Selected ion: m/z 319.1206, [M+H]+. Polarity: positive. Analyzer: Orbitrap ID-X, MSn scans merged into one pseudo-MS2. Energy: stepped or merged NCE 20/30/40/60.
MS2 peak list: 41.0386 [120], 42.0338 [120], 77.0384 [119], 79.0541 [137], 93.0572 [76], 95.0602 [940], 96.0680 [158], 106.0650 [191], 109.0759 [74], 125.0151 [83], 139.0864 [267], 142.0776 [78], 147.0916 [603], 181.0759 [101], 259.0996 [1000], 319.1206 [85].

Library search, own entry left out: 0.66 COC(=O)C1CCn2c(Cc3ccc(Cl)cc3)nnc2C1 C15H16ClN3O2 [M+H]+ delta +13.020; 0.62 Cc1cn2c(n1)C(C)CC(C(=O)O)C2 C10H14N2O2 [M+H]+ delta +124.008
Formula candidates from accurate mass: C17H19ClN2O2 (-0.6 ppm), C7H17ClF2N8O2 (+0.7 ppm), C14H22O6S (-1.2 ppm), C10H18F4N4OS (-1.3 ppm), C14H20ClFN2O3 (-4.2 ppm); 27 CHNOPSFCl formulas within 5 ppm
What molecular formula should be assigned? C17H19ClN2O2
Can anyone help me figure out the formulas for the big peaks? 259.0996 C15H16ClN2+; 147.0916 C9H11N2+; 139.0864 C7H11N2O+; 106.0650 C7H8N+; 95.0602 C5H7N2+
Substructures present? ketone, alcohol, benzene ring, pyrazole, aryl chloride
Structure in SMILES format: CC(=O)C1C(c2ccc(Cl)cc2)c2c(n[nH]c2C)CC1(C)O
